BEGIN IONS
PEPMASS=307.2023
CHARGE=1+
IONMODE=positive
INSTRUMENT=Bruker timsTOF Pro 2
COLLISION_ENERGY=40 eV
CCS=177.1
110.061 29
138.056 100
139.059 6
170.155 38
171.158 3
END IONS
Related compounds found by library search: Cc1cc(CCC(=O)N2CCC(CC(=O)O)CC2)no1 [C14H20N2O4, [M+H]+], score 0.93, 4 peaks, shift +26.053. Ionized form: [M+H]+. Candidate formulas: C17H26N2O3 (+2.2 ppm), C15H31O4P (-3.2 ppm), C11H27N6O2P (+5.6 ppm), C15H23FN6 (-5.9 ppm), C17H29ClF2 (+8.0 ppm); 14 CHNOPSFCl formulas within 10 ppm. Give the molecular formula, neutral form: C17H26N2O3. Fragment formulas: 170.155 C10H20NO+; 138.056 C7H8NO2+; 110.061 C6H8NO+. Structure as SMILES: C1CC2(CCC(O)CC2)CCN1C(=O)CCc1cc(C)on1. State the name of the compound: 1-{9-hydroxy-3-azaspiro[5.5]undecan-3-yl}-3-(5-methyl-1,2-oxazol-3-yl)propan-1-one.
